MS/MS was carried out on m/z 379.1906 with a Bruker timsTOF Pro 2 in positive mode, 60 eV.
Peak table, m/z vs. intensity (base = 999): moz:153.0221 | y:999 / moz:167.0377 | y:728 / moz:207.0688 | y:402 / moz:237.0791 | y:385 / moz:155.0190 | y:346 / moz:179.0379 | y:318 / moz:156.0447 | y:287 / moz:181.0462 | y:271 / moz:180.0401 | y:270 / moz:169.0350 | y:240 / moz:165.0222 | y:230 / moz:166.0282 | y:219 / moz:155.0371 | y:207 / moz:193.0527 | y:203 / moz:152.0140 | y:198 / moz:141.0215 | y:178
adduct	[M+H]+
formula	C19H27ClN4O2
smiles	CC(C)(C)c1nc(CNc2cc(Cl)ccc2N2CCC(CO)CC2)no1
